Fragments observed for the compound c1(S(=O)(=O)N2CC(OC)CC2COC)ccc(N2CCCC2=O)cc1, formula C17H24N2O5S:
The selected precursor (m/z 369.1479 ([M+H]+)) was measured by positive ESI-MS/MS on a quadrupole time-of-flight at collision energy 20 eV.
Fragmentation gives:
113.084 (25, C6H11NO+), 114.091 (9, C6H12NO+), 160.076 (7, C10H10NO+), 208.043 (100, C10H10NO2S+), 224.038 (69, C10H10NO3S+), 305.096 (7, C15H17N2O3S+), 337.123 (90, C16H21N2O4S+), 369.148 (32, C17H25N2O5S+)
